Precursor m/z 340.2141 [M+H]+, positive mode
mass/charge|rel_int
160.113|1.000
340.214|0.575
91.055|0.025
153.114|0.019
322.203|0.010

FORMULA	C19H25N5O
FRAGMENTS	160.113 C11H14N+
SMILES	CN(Cc1nnc2n1CCC2)C(=O)C1CCCN1Cc1ccccc1
NAME	1-benzyl-N-methyl-N-({5H,6H,7H-pyrrolo[2,1-c][1,2,4]triazol-3-yl}methyl)pyrrolidine-2-carboxamide
INSTRUMENT	Bruker timsTOF Pro 2
COLLISION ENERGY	20 eV
CCS	180.1
